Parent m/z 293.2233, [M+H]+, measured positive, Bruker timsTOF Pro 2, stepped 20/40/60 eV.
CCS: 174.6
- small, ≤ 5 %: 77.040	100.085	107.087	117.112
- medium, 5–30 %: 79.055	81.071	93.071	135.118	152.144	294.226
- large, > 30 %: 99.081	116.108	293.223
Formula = C17H28N2O2
Smiles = O=C(NCC1CCOCC1)NC1CC2CC1C1CCCC21
